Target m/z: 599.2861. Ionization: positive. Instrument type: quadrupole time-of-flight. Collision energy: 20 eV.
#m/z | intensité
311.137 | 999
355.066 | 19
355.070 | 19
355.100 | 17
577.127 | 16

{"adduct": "[2M+Na]+", "formula": "C16H20N2O3", "fragments": "311.137 C16H20N2NaO3+"}
